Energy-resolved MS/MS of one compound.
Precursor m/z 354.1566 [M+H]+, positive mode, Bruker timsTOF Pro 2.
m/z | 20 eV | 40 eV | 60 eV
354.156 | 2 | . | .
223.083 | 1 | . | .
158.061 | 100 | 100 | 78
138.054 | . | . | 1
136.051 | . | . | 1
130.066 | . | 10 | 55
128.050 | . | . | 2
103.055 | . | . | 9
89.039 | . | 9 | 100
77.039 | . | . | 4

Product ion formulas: 158.061 C10H8NO+; 130.066 C9H8N+
What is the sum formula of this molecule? C18H19N5O3
Identify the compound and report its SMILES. Cn1c(C(=O)N2CC3COCC3(c3nnc(N)o3)C2)cc2ccccc21
